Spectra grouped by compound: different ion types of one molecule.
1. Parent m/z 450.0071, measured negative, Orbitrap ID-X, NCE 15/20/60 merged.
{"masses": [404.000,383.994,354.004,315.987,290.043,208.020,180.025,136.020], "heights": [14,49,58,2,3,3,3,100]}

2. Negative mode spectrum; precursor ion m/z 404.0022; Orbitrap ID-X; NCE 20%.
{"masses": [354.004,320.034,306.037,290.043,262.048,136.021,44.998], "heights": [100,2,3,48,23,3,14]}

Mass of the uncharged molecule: 405.0089 from 450.0071 as [M+HCOO]-; 405.0095 from 404.0022 as [M-H]-.
Which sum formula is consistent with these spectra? C16H8F5NO4S
Major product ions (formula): from the [M+HCOO]- precursor, 404.000 C16H7F5NO4S-, 290.043 C15H7F3NO2-, 136.020 C7H3FNO-
Molecular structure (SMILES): N#Cc1cc(F)cc(Oc2ccc3c(c2C(F)F)C(O)C(F)(F)S3(=O)=O)c1
Name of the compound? HIF-2alpha-IN-1
